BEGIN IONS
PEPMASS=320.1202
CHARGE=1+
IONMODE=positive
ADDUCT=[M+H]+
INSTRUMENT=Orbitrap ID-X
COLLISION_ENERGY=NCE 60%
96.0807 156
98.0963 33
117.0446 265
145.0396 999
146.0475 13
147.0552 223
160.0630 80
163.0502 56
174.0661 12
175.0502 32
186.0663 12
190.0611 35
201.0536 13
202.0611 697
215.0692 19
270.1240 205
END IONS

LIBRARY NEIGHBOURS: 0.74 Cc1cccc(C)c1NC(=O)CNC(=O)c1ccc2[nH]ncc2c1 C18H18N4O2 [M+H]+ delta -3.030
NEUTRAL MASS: 319.1132
CANDIDATE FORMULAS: C9H23FN3O4PS (-0.5 ppm), C16H15F2N3O2 (-1.0 ppm), C10H23ClFN3O3S (-1.1 ppm), C17H19FNO2P (-2.6 ppm); 28 CHNOPSFCl formulas within 5 ppm
FORMULA: C16H15F2N3O2
FRAGMENTS: 202.0611 C10H8N3O2+, 145.0396 C8H5N2O+, 117.0446 C7H5N2+
SMILES: C1CN(C(=O)c2cc3ccncc3c(=O)[nH]2)CCC12CC2(F)F
